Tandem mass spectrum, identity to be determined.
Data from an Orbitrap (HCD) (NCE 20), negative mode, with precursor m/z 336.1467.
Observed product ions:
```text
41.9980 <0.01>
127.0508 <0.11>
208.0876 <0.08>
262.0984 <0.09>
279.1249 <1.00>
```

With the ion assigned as [M-H]-, the free molecule has mass 336.1467 + 1.0073 = 337.1540.
5 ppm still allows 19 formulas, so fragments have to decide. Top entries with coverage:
C9H21FN9O2P 0.0 ppm, 100%
C18H19N5O2 +0.3 ppm, 100%
C10H21ClFN9O -0.6 ppm, 94%
C10H23N7O4S +2.2 ppm, 100%
C15H20FN5O3 -3.1 ppm, 94%
Candidate C18H19N5O2 preferred (+0.3 ppm, RDBE 12); candidates such as C10H23N7O4S achieve the same coverage only with more heteroatom kinds.
Here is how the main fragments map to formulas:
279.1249 C16H15N4O-, loss of C2H3NO
262.0984 C16H12N3O-, loss of C2H6N2O
208.0876 C13H10N3-, loss of C5H8N2O2
127.0508 C5H7N2O2-, loss of C13H11N3
Fragment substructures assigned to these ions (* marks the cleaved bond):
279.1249 *NCCC(=O)Nc1ccc(-n2ncc3ccccc32)cc1
262.0984 *CCC(=O)Nc1ccc(-n2ncc3ccccc32)cc1
208.0876 *Nc1ccc(-n2ncc3ccccc32)cc1
127.0508 *C(=O)CCNC(=O)NC
What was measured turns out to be CNC(=O)NCCC(=O)Nc1ccc(-n2ncc3ccccc32)cc1, i.e. C18H19N5O2.
